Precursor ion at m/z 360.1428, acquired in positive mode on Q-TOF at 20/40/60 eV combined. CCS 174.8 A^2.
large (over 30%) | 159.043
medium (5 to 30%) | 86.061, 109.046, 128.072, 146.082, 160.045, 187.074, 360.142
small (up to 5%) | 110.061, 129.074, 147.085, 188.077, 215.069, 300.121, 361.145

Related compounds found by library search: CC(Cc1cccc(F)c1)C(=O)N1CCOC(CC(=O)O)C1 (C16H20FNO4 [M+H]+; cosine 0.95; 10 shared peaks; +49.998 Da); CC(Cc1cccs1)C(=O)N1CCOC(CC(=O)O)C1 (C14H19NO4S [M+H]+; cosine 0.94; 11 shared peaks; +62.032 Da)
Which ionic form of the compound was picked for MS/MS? [M+H]+
Formulas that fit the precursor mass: C17H20F3NO4 (+3.0 ppm), C20H19F2NO3 (+6.2 ppm), C12H27ClFN5S2 (-7.0 ppm); 71 CHNOPSFCl formulas within 10 ppm
Write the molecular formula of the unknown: C17H20F3NO4
Name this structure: 2-(4-{2-methyl-3-[3-(trifluoromethyl)phenyl]propanoyl}morpholin-2-yl)acetic acid
Which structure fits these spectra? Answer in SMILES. CC(Cc1cccc(C(F)(F)F)c1)C(=O)N1CCOC(CC(=O)O)C1
